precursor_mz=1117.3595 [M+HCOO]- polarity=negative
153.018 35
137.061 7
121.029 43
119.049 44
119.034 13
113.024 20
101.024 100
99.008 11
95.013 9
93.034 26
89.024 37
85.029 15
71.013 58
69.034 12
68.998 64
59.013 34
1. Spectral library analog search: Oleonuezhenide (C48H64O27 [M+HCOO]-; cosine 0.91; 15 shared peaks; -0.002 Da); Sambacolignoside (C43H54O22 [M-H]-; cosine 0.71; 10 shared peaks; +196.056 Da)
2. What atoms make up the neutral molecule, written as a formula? C48H64O27
3. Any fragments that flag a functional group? 113.024 = hexuronic-acid or hexose ring fragment, 59.013 = acetate or sugar cross-ring ion
4. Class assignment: Saccharolipids
5. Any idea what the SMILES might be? CC=C1C(OC2OC(CO)C(O)C(O)C2O)OC=C(C(=O)OC)C1CC(=O)OCC1OC(OCCc2ccc(OC(=O)CC3C(C(=O)OC)=COC(OC4OC(CO)C(O)C(O)C4O)C3=CC)cc2)C(O)C(O)C1O
6. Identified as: GI-3
7. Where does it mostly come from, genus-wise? Ligustrum
8. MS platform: Orbitrap ID-X
9. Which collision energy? 60% (normalized)
